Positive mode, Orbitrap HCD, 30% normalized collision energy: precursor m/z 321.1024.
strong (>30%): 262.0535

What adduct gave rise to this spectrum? [M+H]+. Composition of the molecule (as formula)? C14H16N4O3S. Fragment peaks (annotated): 262.0535 C13H12NO3S+. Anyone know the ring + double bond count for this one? 9. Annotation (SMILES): Cc1cc(-n2cccc2)c(S(C)(=O)=O)cc1C(=O)N=C(N)N. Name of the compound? Eniporide.
